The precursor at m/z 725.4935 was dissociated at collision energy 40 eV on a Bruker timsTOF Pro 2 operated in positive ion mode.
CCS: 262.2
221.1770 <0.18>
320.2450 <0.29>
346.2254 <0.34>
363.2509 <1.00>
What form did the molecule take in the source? [2M+H]+. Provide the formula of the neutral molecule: C18H30N6O2. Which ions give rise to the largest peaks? 363.2509 C18H31N6O2+, 346.2254 C18H28N5O2+, 320.2450 C17H30N5O+, 221.1770 C12H21N4+. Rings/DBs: 7. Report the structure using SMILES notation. CCCC(NC(N)=O)C(=O)N1CCCC(c2nnc3n2CCCCC3)C1. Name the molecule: [(2R)-1-oxo-1-(3-{5H,6H,7H,8H,9H-[1,2,4]triazolo[4,3-a]azepin-3-yl}piperidin-1-yl)pentan-2-yl]urea.
